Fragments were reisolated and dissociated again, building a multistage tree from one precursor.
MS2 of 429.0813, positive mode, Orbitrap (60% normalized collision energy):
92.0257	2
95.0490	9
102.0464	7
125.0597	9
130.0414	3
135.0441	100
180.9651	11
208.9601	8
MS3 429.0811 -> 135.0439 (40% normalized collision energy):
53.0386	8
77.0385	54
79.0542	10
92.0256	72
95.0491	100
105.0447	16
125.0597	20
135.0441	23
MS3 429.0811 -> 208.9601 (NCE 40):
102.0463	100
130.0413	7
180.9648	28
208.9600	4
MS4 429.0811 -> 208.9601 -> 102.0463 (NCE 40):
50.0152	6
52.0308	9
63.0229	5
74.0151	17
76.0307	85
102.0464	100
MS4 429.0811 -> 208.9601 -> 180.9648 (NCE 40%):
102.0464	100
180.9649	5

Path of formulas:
C21H22BrN2O3+ -(C13H15BrN2O)-> C8H7O2+
C21H22BrN2O3+ -(C12H16N2O2)-> C9H6BrO+ -(CBrO)-> C8H6+
C21H22BrN2O3+ -(C12H16N2O2)-> C9H6BrO+ -(CO)-> C8H6Br+
Question: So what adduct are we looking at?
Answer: [M+H]+
Question: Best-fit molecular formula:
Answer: C21H21BrN2O3
Question: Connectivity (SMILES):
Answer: COc1ccc(C(=O)N2CCN(C(=O)C=Cc3ccc(Br)cc3)CC2)cc1
